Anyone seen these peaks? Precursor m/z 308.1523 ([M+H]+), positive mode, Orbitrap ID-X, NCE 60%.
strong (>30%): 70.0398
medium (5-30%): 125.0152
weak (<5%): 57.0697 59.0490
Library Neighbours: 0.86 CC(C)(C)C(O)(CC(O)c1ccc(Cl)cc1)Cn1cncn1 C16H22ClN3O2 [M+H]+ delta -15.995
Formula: C16H22ClN3O
Diagnostic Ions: 125.0152 = chlorobenzyl, 57.0697 = butyl cation
Class: Benzenoids > Benzene and substituted derivatives > Phenylbutylamines
Name: Tebuconazole
Smiles: CC(C)(C)C(O)(CCc1ccc(Cl)cc1)Cn1cncn1
